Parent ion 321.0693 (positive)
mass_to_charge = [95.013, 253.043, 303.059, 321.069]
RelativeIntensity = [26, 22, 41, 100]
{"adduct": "[M+H]+", "neutral_mass": "320.0619", "candidate_formulas": "C18H12N2O2S (+0.2 ppm), C11H22Cl2O4S (+1.4 ppm), C9H12F4N2O6 (-3.5 ppm); 44 CHNOPSFCl formulas within 5 ppm", "formula": "C18H12N2O2S", "precursor_ion": "C18H13N2O2S+", "groups": "amide, benzene ring, furan, thiazole", "smiles": "O=C(Nc1ccccc1-c1nc2ccccc2s1)c1ccco1", "instrument": "Orbitrap ID-X", "collision_energy": "NCE 20"}
